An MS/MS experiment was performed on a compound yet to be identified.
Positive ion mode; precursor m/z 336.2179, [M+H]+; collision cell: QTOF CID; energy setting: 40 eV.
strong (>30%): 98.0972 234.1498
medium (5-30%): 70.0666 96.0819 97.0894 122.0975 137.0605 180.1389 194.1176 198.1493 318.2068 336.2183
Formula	C19H29NO4
Groups	alcohol; tertiary amine; benzene ring; pyrrolidine
Smiles	CCOc1ccccc1OCCN1CCCC1C1COCCC1O
